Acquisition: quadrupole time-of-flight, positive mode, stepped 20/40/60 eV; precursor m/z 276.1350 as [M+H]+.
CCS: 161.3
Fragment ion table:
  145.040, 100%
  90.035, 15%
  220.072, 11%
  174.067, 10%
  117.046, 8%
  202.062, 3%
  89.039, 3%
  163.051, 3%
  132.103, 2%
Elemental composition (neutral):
C14H17N3O3
Identify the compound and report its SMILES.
CCC(C)N(CC(=O)O)C(=O)c1n[nH]c2ccccc12
